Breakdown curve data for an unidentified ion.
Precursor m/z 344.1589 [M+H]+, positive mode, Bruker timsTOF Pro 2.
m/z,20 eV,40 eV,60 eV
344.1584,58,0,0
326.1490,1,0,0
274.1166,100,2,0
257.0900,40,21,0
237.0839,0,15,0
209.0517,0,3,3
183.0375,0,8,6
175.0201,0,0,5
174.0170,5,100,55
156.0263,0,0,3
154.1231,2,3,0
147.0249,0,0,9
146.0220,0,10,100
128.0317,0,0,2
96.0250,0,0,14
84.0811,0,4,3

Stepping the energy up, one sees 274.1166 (C12H15F3N3O+) lose its lead to 146.0220 (C6H3F3N+).
Which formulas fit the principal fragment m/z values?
274.1166 C12H15F3N3O+, 257.0900 C12H12F3N2O+, 237.0839 C12H11F2N2O+, 174.0170 C7H3F3NO+, 146.0220 C6H3F3N+
From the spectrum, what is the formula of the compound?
C16H20F3N3O2
Any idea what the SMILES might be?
N1(C(=O)c2cccnc2C(F)(F)F)CCCC(NC(=O)C(C)C)C1
